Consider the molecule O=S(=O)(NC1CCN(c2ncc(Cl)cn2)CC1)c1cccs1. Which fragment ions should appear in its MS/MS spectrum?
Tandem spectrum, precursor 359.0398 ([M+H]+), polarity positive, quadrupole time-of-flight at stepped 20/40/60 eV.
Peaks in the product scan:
112.991; 8 | 115.007; 3 | 130.017; 3 | 140.002; 4 | 142.018; 59 | 154.018; 3 | 168.033; 42 | 194.049; 3 | 196.065; 100 | 359.041; 26
CCS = 171.4
